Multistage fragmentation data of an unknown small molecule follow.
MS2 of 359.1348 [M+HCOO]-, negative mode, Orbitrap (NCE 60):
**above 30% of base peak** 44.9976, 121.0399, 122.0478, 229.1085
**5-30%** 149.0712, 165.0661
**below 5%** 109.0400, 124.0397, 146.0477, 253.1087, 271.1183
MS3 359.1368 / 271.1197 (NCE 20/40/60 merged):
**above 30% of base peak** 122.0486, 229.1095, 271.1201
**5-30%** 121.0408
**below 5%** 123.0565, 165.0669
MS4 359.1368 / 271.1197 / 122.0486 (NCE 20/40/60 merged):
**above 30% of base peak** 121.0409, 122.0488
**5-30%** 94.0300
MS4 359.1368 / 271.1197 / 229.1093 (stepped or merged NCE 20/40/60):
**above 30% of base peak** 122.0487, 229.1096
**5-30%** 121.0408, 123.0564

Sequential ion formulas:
C17H19N4O5-, minus C3H4O3 gives C14H15N4O2-, minus C8H9N2O gives C6H6N2O-
C17H19N4O5-, minus C3H4O3 gives C14H15N4O2-, minus C2H2O gives C12H13N4O-
- What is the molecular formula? C16H18N4O3
- Identify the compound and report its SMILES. CC(=O)Nc1ccc(Oc2ccc(NC(C)=O)c(N)c2)cc1N
- Name: N-{4-[4-(acetylamino)-3-aminophenoxy]-2-aminophenyl}acetamide
